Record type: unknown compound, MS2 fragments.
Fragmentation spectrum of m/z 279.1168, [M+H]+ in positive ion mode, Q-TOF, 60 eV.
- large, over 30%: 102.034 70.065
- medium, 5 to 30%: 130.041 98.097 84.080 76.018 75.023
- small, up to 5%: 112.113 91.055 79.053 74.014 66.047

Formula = C14H18N2O2S
Smiles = N#Cc1cccc(S(=O)(=O)N2CCCCCCC2)c1
